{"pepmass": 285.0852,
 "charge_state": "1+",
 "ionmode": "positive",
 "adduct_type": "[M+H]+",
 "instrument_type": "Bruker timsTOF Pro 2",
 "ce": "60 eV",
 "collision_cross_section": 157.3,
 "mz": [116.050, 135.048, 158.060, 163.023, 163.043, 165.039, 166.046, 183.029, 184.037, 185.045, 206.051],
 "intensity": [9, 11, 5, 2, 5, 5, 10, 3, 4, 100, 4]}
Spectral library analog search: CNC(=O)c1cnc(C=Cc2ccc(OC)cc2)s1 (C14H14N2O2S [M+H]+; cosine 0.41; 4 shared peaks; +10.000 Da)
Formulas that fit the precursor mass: C14H15F2O2P (+0.5 ppm), C13H11F3N2O2 (+2.3 ppm), C11H8N8O2 (+3.2 ppm), C15H12N2O4 (-6.3 ppm); 39 CHNOPSFCl formulas within 10 ppm
Based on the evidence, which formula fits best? C13H11F3N2O2
Formula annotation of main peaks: 185.045 C9H6F3N+; 184.037 C9H5F3N+; 158.060 C10H8NO+
Putative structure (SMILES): CNC(=O)c1cnc2ccc(OC)cc2c1C(F)(F)F
Identified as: 6-methoxy-N-methyl-4-(trifluoromethyl)quinoline-3-carboxamide
